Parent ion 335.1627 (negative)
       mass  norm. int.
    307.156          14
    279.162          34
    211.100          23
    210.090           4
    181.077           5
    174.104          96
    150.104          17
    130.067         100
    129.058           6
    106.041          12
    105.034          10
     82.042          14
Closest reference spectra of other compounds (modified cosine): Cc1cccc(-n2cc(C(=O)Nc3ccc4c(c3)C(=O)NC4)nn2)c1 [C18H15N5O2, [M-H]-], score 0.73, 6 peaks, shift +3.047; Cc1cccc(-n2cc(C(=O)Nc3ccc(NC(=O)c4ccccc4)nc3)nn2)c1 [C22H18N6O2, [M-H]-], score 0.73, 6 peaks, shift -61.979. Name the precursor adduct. [M-H]-. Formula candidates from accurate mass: C18H20N6O (+0.3 ppm), C14H25FN2O6 (+0.9 ppm), C17H25ClN4O (-5.1 ppm); 40 CHNOPSFCl formulas within 10 ppm. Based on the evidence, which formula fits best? C18H20N6O. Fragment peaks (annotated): 150.104 C8H12N3-; 106.041 C5H4N3-; 82.042 C3H4N3-. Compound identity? N-(1-cyclopentyl-1H-pyrazol-5-yl)-1-(3-methylphenyl)-1H-1,2,3-triazole-4-carboxamide. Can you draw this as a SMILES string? Cc1cccc(-n2cc(C(=O)Nc3ccnn3C3CCCC3)nn2)c1. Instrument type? Bruker timsTOF Pro 2. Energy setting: stepped 20/40/60 eV. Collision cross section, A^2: 194.0.
